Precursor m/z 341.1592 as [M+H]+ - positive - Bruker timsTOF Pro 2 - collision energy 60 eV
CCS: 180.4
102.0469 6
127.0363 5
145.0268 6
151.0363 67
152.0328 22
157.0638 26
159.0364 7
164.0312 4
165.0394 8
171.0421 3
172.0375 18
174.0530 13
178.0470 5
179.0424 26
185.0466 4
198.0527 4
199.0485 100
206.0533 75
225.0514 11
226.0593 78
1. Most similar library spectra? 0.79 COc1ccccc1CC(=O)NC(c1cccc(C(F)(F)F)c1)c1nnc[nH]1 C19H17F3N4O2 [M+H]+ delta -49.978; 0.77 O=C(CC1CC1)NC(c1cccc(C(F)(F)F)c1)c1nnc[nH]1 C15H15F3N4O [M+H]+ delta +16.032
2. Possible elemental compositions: C11H17FN10O2 (-0.2 ppm), C16H19F3N4O (+2.4 ppm), C9H16F4N10 (+7.0 ppm), C12H26Cl2N6O (-7.6 ppm); 49 CHNOPSFCl formulas within 10 ppm
3. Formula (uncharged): C16H19F3N4O
4. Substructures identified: amide, benzene ring, trifluoromethyl
5. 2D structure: n1c[nH]c(C(NC(=O)C(C)C(C)C)c2cccc(C(F)(F)F)c2)n1
